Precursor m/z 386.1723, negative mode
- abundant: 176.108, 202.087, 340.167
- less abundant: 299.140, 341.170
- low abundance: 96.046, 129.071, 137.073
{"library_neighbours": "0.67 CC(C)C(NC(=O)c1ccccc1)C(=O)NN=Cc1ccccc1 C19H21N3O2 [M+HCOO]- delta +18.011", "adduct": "[M+HCOO]-", "formula": "C19H23N3O3", "precursor_ion": "C20H24N3O5-", "fragments": "340.167 C19H22N3O3-, 299.140 C17H19N2O3-, 202.087 C12H12NO2-, 176.108 C11H14NO-, 96.046 C5H6NO-", "groups": "urea; benzene ring", "name": "3-(5-cyclopropyl-3-methyl-1,2-oxazol-4-yl)-1-[(oxolan-2-yl)(phenyl)methyl]urea", "smiles": "Cc1noc(C2CC2)c1NC(=O)NC(c1ccccc1)C1CCCO1", "instrument": "Bruker timsTOF Pro 2", "collision_energy": "20 eV", "ccs": "195.9"}
